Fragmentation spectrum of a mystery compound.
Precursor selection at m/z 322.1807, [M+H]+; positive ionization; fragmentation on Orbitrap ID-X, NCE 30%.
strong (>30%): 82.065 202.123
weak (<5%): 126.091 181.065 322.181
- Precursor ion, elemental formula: C21H24NO2+
- The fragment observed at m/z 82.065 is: C5H8N+
- From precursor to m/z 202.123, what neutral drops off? C8H8O
- What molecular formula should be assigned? C21H23NO2
- Rings/DBs: 11
- Can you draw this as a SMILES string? O=C(CC1CCCC(CC(=O)c2ccccc2)N1)c1ccccc1
- Putative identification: 2-(6-phenacylpiperidin-2-yl)-1-phenylethanone
